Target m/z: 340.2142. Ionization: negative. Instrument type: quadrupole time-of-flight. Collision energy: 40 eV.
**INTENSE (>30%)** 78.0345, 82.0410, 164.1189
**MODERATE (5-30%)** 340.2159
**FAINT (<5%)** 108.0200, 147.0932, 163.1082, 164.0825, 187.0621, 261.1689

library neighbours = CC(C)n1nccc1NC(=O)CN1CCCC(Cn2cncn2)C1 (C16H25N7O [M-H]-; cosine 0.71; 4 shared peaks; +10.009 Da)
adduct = [M-H]-
formula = C19H27N5O
fragments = 164.1189 C9H14N3-; 147.0932 C9H11N2-; 108.0200 C4H2N3O-; 82.0410 C3H4N3-; 78.0345 C5H4N-
smiles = CCC(c1ccncc1)N(C)C(=O)Nc1ccnn1C1CCCCC1
